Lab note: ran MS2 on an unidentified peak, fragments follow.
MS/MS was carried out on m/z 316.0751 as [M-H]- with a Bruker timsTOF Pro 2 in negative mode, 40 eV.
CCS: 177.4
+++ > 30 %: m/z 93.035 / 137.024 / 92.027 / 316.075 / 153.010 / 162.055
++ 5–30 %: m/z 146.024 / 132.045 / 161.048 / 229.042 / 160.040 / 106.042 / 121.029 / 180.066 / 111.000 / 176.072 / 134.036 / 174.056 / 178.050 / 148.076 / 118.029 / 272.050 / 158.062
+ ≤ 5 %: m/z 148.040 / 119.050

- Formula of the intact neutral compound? C17H16ClNO3
- Predicted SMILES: O=C(c1cccc(O)c1)N1CCOC(c2ccc(Cl)cc2)C1
